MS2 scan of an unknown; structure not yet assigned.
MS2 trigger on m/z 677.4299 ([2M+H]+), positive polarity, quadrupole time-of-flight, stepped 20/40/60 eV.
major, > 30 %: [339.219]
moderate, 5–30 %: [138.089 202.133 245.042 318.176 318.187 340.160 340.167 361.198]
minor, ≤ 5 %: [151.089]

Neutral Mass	338.2107
Formula	C20H26N4O
Rdbe	10
Groups	amide; secondary amine; benzene ring; piperidine; pyrazole
Smiles	C1NC2CCC1CC2C(=O)Nc1cc(-c2ccccc2)nn1C(C)C
